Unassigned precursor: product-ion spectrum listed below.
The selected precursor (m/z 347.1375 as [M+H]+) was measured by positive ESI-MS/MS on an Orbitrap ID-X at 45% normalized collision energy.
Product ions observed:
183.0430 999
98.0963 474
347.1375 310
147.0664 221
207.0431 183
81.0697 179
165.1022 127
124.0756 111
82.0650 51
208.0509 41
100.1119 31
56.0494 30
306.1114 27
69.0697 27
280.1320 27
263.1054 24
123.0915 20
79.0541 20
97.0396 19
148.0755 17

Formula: C16H19ClN6O
Groups: amide, aniline nitrogen, nitrile, piperidine, pyrimidine, aryl chloride
Smiles: CC1CCN(C(=O)CC#N)CC1N(C)c1nc(Cl)nc2[nH]ccc12
